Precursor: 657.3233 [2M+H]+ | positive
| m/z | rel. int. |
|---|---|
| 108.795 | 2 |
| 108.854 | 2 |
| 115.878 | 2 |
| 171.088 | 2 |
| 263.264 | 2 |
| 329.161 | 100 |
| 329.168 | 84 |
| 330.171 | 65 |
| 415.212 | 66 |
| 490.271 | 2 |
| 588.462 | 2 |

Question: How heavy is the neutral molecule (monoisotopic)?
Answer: 328.1587
Question: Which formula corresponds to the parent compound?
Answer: C19H21FN2O2
Question: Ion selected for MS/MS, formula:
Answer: C38H43F2N4O4+
Question: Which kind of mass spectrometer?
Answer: Bruker timsTOF Pro 2
Question: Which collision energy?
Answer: 20 eV
Question: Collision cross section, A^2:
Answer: 263.5
